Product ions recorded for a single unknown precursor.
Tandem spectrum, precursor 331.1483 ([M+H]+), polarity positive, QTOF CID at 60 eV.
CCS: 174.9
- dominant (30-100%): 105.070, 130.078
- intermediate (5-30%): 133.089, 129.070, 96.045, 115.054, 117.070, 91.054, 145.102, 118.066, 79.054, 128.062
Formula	C18H22N2O2S
Name	N-[cyclopropyl(4-methylphenyl)methyl]-2-{[(3-methyl-1,2-oxazol-5-yl)methyl]sulfanyl}acetamide
Smiles	Cc1ccc(C(NC(=O)CSCc2cc(C)no2)C2CC2)cc1
